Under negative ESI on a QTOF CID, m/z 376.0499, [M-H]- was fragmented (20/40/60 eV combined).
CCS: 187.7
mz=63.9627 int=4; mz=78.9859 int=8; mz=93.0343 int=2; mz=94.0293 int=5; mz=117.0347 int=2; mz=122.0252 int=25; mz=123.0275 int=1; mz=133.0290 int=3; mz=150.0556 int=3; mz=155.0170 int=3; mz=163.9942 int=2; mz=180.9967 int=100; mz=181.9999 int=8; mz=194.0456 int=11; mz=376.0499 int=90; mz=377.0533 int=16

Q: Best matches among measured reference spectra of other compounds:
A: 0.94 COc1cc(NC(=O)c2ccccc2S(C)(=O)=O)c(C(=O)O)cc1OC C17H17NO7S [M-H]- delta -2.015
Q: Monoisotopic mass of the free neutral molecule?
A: 377.0569
Q: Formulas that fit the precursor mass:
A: C17H15NO7S (+0.7 ppm), C11H13F2N7O2S2 (+8.4 ppm), C10H7F4N9O3 (-9.6 ppm); 154 CHNOPSFCl formulas within 10 ppm
Q: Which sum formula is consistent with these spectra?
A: C17H15NO7S
Q: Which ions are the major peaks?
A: 194.0456 C9H8NO4-; 180.9967 C8H5O3S-; 155.0170 C7H7O2S-; 133.0290 C8H5O2-; 122.0252 C6H4NO2-; 78.9859 CH3O2S-; 63.9627 O2S-
Q: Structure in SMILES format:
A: C(=O)(Nc1cc2c(cc1C(=O)O)OCCO2)c1ccccc1S(C)(=O)=O
